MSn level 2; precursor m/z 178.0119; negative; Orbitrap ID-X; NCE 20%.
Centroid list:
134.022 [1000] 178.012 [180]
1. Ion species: [M-H]-
2. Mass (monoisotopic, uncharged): 179.0194
3. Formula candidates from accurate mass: C6H4F3NO2 (-1.3 ppm), C4H9N3OS2 (+2.6 ppm)
4. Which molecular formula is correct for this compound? C6H4F3NO2
5. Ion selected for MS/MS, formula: C6H3F3NO2-
6. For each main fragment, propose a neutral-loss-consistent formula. 134.022 C5H3F3N-
7. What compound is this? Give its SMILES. O=C(O)c1c[nH]c(C(F)(F)F)c1
